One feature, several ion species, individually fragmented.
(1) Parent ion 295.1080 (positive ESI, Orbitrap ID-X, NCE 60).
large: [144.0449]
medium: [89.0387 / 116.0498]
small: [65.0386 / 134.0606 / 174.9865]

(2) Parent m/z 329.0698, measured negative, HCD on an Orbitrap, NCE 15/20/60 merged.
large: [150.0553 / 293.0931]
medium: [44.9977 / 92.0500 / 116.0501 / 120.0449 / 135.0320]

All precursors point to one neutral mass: 294.1007 from 295.1080 as [M+H]+, 294.1004 from 329.0698 as [M+Cl]-.
- Suggest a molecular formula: C17H14N2O3
- Major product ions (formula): from the [M+H]+ precursor, 144.0449 C9H6NO+, 116.0498 C8H6N+, 89.0387 C7H5+
- Based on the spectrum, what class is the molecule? Benzene and substituted derivatives
- Which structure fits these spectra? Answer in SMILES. COC(=O)c1ccccc1NC(=O)c1c[nH]c2ccccc12
- Name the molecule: Cephalandole B
